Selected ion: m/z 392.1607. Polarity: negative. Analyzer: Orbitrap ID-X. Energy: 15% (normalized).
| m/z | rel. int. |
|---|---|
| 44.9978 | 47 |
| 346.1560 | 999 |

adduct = [M+HCOO]-
candidate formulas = C21H21N3O2 (-2.5 ppm), C10H26FN5O5S (-3.9 ppm), C14H26N3O5P (+4.3 ppm); 24 CHNOPSFCl formulas within 5 ppm
formula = C21H21N3O2
smiles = CC(=O)Nc1cc(C(=O)NC(C)c2ccccc2)c2ccc(C)nc2c1
name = 7-ACETAMIDO-2-METHYL-N-(1-PHENYLETHYL)QUINOLINE-5-CARBOXAMIDE
